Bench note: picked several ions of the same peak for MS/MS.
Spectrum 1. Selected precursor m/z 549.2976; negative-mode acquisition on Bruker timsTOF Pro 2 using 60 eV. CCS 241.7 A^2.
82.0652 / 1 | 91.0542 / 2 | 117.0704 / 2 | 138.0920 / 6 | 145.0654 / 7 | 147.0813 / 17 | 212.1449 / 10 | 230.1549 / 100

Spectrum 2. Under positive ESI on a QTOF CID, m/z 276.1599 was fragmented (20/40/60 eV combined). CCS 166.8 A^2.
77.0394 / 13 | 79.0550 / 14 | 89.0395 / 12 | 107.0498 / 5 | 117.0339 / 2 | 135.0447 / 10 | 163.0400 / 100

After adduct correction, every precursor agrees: 275.1524 from 549.2976 as [2M-H]-, 275.1526 from 276.1599 as [M+H]+.
Question: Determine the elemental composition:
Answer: C16H21NO3
Question: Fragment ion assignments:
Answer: from the [2M-H]- precursor, 230.1549 C15H20NO-, 212.1449 C15H18N-, 145.0654 C10H9O-, 138.0920 C8H12NO-
Question: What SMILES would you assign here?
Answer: CC(C)CC1(NC(=O)c2cccc(CC(=O)O)c2)CC1
